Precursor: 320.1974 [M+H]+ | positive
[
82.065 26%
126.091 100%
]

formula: C17H25N3O3
rdbe: 7
smiles: COC(C)C(=O)Nc1cccc(NC(=O)CCC2CCNC2)c1
instrument: Orbitrap ID-X
collision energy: NCE 30
